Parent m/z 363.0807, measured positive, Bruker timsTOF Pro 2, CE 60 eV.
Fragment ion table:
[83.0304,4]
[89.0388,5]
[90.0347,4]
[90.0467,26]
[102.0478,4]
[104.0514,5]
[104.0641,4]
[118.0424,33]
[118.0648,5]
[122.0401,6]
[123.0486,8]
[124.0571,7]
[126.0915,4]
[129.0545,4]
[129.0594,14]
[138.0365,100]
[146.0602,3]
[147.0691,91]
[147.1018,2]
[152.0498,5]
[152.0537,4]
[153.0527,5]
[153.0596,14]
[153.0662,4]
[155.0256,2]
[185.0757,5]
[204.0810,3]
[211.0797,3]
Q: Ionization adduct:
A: [M+H]+
Q: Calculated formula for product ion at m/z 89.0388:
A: C7H5+
Q: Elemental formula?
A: C17H15FN2O4S
Q: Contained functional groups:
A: lactam; aniline nitrogen; sulfonamide; benzene ring; aryl fluoride
Q: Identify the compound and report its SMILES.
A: O=C1NCCc2ccc(S(=O)(=O)N3CCOc4cccc(F)c43)cc21
